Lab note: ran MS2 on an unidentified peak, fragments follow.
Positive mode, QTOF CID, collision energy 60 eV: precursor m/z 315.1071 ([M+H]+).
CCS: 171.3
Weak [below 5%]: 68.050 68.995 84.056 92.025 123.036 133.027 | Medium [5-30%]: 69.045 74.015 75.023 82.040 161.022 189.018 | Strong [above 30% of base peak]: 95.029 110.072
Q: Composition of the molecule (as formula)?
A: C13H13F3N4O2
Q: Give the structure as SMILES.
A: Cn1cnnc1CCNC(=O)c1ccc(OC(F)(F)F)cc1
